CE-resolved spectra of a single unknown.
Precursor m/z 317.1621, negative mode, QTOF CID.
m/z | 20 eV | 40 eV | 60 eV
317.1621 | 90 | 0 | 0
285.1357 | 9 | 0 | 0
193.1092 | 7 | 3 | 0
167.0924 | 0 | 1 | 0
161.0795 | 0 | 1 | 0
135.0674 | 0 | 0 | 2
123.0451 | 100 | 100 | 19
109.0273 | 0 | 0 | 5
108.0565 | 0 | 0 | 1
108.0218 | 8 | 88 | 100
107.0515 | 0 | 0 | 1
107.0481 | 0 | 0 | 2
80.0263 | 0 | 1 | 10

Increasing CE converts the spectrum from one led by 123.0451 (C7H7O2-) to one led by 108.0218 (C4H2N3O-).
Which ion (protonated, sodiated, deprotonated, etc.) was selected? [M-H]-. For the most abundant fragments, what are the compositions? 123.0451 C7H7O2-; 108.0218 C4H2N3O-; 80.0263 C3H2N3-. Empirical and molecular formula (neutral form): C16H22N4O3. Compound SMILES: COc1cccc(OCCN2CC(OC)C(c3c[nH]nn3)C2)c1. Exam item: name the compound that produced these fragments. 4-[(3S,4S)-4-methoxy-1-[2-(3-methoxyphenoxy)ethyl]pyrrolidin-3-yl]-1H-1,2,3-triazole.
